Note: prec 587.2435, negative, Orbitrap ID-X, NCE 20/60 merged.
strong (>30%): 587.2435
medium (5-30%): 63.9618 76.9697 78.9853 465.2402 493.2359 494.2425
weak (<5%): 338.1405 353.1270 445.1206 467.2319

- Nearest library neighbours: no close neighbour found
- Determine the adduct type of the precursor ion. [M-H]-
- Candidate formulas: C22H35F6N8O2P (-2.9 ppm), C24H42ClF5O8 (+3.3 ppm), C28H37FN6O5S (-3.8 ppm), C26H46ClFO9S (-4.6 ppm), C23H40F3N4O8P (-4.8 ppm); 282 CHNOPSFCl formulas within 5 ppm
- Write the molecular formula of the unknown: C28H37FN6O5S
- Annotated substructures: alcohol, methoxy, tertiary amine, sulfonamide, benzene ring, pyridine, piperidine
- Putative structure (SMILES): COc1ncc(-c2nc(N3CCOCC3)nc3c(CN4CCC(C(C)(C)O)CC4)cc(F)cc23)cc1NS(C)(=O)=O
- State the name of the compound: linperlisib
